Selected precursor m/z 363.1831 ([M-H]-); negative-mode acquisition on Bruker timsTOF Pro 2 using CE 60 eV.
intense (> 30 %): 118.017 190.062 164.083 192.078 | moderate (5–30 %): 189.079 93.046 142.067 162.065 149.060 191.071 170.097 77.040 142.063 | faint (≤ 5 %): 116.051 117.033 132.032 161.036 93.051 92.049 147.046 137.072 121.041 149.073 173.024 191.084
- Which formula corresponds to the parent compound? C21H24N4O2
- Output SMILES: c1(C2N(C(=O)Nc3ccnc(C(=O)N(C)C)c3)CC23CCC3)ccccc1
